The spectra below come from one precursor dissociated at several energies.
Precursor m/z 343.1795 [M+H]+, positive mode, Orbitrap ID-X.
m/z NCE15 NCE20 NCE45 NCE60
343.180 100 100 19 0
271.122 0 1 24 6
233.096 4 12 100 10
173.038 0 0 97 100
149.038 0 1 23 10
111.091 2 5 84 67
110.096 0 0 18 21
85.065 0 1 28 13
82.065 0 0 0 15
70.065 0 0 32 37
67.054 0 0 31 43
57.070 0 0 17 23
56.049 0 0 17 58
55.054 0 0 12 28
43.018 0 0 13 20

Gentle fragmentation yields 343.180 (C15H27N4O3S+) as the main ion, while stronger fragmentation makes 173.038 (C6H9N2O2S+) the main ion.
1. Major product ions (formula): 271.122 C11H19N4O2S+; 233.096 C9H17N2O3S+; 173.038 C6H9N2O2S+; 149.038 C4H9N2O2S+; 111.091 C6H11N2+; 110.096 C7H12N+; 85.065 C5H9O+; 82.065 C5H8N+
2. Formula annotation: C15H26N4O3S
3. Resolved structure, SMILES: Cc1nn(C)c(C)c1S(=O)(=O)NC1CCN(C2CCOCC2)C1
